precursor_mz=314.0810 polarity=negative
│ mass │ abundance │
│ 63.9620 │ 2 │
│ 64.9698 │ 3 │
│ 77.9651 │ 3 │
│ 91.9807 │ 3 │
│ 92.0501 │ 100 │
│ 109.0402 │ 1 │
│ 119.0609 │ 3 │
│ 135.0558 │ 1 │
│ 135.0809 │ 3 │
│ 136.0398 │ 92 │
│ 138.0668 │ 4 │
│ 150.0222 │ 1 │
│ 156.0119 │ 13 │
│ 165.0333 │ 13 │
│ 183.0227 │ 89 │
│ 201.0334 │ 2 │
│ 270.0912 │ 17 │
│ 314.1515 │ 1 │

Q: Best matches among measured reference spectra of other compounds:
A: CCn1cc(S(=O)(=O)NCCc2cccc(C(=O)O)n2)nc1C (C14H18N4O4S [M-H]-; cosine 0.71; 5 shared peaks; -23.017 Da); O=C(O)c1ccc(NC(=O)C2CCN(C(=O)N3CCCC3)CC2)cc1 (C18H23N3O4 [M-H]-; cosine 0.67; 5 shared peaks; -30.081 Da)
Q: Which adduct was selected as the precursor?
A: [M-H]-
Q: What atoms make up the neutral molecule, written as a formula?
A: C12H17N3O5S
Q: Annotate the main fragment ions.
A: 270.0912 C11H16N3O3S-, 183.0227 C7H7N2O2S-, 165.0333 C4H9N2O3S-, 136.0398 C7H6NO2-, 92.0501 C6H6N-, 64.9698 HO2S-
Q: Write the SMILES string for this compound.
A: O=C(O)c1cccc(CCNS(=O)(=O)N2CCOCC2)n1
Q: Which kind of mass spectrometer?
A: Orbitrap ID-X
Q: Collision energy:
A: NCE 30
